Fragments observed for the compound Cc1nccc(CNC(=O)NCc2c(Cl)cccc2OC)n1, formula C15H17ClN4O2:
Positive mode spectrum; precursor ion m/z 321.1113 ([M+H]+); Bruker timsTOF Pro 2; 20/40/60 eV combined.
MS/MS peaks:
Dominant (30-100%)	95.061	124.088	125.016	150.067	155.026
Intermediate (5-30%)	83.061	89.039	97.077	107.061	122.072	172.053	321.112
Minor (0-5%)	80.050	91.055	99.000	127.031
